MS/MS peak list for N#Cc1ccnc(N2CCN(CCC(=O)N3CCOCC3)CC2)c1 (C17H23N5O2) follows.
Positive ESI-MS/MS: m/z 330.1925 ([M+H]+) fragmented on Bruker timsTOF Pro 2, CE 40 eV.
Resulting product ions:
82.0654 123
144.0557 44
146.0719 643
158.0718 30
170.0724 45
172.0877 999
186.0904 56
201.1142 521
Ion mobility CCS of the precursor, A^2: 188.4
